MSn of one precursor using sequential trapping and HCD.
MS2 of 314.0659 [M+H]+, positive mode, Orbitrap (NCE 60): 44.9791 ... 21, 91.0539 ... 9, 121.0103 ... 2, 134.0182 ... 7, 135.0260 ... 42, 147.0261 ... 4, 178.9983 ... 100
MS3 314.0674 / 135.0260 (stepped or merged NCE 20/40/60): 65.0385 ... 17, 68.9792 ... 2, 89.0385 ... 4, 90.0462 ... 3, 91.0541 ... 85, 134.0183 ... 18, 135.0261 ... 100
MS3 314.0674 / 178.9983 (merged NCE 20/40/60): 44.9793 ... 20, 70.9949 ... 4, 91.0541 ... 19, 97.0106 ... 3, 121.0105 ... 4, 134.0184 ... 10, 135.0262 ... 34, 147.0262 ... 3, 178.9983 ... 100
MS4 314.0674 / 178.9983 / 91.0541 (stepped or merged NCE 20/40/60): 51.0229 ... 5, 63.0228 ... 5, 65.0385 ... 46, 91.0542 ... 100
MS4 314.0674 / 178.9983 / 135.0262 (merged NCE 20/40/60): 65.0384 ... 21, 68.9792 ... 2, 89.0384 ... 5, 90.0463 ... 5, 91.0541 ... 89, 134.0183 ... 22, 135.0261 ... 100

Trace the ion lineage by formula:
C17H16NOS2+, minus C8H9NO gives C9H7S2+, minus C2S2 gives C7H7+
C17H16NOS2+, minus C8H9NO gives C9H7S2+, minus CS gives C8H7S+
formula: C17H15NOS2
smiles: Cc1ccccc1C(=O)NC(c1ccsc1)c1cccs1
